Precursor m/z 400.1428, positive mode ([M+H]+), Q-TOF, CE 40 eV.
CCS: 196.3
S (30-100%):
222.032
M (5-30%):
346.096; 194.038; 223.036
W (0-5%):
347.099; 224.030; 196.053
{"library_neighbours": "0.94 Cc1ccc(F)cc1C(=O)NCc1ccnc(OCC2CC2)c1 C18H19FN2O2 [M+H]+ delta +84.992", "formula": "C21H22ClN3O3", "fragments": "346.096 C17H17ClN3O3+; 222.032 C11H9ClNO2+; 194.038 C10H9ClNO+", "smiles": "O=C(NCc1ccnc(OCC2CC2)c1)c1cc(N2CCCC2=O)ccc1Cl"}
